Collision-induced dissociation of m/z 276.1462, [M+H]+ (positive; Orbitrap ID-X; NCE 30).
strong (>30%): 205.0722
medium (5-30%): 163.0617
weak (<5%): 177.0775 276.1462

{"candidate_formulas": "C10H18FN5O3 (-1.6 ppm), C13H17N5O2 (+2.5 ppm), C11H22N3O3P (-3.5 ppm), C10H21ClF3N3 (+4.8 ppm); 7 CHNOPSFCl formulas within 5 ppm", "formula": "C13H17N5O2", "fragments": "205.0722 C9H9N4O2+, 163.0617 C7H7N4O+", "smiles": "N1(C(=O)CCc2nnc3ccc(OC)nn23)CCCC1"}
